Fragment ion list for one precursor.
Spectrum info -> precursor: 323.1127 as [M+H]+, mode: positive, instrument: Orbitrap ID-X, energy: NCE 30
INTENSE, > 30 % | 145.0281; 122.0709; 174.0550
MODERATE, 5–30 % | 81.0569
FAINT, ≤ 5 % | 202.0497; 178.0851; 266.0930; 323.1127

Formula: C17H14N4O3
Groups: amide; benzene ring; furan
Smiles: Cn1cccc1-c1noc(CNC(=O)c2cc3ccccc3o2)n1
